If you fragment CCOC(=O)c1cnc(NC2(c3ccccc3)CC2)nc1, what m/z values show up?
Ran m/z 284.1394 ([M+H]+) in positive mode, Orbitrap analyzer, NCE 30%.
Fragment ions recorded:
strong (>30%): 117.0701 256.1086 284.1402
medium (5-30%): 140.0457 153.0661 168.0771 181.0976 115.0545 178.0616 239.0821
weak (<5%): 104.0496 206.0930 215.0823 97.0398 238.0982 72.0809
